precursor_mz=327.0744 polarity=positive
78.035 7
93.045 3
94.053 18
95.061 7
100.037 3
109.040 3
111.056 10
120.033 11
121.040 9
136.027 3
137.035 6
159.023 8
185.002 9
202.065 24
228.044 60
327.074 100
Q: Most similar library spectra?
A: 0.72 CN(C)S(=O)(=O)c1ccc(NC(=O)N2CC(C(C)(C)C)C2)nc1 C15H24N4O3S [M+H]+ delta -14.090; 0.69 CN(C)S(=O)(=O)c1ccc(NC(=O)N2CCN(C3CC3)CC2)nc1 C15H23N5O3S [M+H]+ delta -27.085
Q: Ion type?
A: [M+H]+
Q: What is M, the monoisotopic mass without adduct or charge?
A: 326.0660
Q: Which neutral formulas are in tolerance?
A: C10H13F3N4O3S (+3.3 ppm), C16H14F3O2P (-3.8 ppm), C8H10F4N8S (-4.3 ppm), C12H14ClF3N2O3 (+8.0 ppm); 90 CHNOPSFCl formulas within 10 ppm
Q: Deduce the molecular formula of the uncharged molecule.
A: C10H13F3N4O3S
Q: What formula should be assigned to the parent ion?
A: C10H14F3N4O3S+
Q: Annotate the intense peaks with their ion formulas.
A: 228.044 C8H10N3O3S+; 185.002 C6H5N2O3S+; 95.061 C5H7N2+
Q: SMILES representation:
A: CN(C)S(=O)(=O)c1ccc(NC(=O)NCC(F)(F)F)nc1
Q: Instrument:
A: Bruker timsTOF Pro 2
Q: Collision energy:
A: stepped 20/40/60 eV
